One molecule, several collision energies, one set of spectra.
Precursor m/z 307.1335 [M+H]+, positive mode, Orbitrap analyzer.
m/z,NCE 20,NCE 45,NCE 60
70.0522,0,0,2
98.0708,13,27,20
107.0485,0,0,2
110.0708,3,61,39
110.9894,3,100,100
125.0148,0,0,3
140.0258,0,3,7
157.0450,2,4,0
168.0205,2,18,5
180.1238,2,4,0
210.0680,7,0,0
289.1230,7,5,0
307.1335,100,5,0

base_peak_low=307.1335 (C13H19N6OS+); base_peak_high=110.9894 (C5H3OS+)
1. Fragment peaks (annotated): 110.9894 C5H3OS+
2. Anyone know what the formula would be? C13H18N6OS
3. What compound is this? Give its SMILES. CN(C)c1nc(CNC(=O)c2ccsc2)nc(N(C)C)n1
